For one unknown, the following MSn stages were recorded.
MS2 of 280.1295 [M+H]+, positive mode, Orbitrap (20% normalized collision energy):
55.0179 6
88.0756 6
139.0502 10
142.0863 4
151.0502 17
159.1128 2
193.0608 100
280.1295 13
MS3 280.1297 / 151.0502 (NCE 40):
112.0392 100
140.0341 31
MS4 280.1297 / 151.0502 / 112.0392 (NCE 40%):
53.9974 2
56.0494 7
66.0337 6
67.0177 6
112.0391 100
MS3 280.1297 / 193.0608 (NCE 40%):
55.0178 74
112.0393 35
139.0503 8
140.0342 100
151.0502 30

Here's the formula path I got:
C13H18N3O4+, minus C6H11NO2 gives C7H7N2O2+, minus C2HN gives C5H6NO2+
C13H18N3O4+, minus C4H9NO gives C9H9N2O3+
FORMULA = C13H17N3O4
SMILES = O=C(NCCC(=O)N1CCOCC1)c1ncccc1O
